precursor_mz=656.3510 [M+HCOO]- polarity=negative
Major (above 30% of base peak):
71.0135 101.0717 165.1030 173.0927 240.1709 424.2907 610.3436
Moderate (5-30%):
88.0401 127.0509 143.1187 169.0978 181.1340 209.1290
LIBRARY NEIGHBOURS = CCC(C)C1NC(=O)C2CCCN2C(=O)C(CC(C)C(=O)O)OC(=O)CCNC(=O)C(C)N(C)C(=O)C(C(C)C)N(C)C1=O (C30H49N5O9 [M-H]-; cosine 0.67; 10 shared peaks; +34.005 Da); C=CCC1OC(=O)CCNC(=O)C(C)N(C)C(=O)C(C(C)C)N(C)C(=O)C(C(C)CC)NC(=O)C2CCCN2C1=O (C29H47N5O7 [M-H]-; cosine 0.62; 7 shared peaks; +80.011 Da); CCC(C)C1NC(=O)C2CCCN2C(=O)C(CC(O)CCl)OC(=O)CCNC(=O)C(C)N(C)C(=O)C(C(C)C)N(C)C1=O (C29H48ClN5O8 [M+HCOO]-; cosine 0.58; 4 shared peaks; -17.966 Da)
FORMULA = C29H49N5O9
NEUTRAL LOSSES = CH2O2 (formic acid from the adduct) to 610.3436
CLASS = Depsipeptides
SMILES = CCC(C)C1NC(=O)C2CCCN2C(=O)C(CC(O)CO)OC(=O)CCNC(=O)C(C)N(C)C(=O)C(C(C)C)N(C)C1=O
NAME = Destruxin Ed1
INSTRUMENT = Orbitrap ID-X
COLLISION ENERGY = stepped or merged NCE 15/20/60
